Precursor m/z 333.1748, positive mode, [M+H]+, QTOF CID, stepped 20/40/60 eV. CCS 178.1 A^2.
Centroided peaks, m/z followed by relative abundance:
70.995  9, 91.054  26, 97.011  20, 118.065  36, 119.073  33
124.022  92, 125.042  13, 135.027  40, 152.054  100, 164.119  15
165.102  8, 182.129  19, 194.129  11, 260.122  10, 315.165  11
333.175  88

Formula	C17H24N4OS
Smiles	c1(C2CCC2)ncc(CNC2CCOC2c2nccn2CC)s1
Name	(2S,3S)-N-[(2-cyclobutyl-1,3-thiazol-5-yl)methyl]-2-(1-ethyl-1H-imidazol-2-yl)oxolan-3-amine
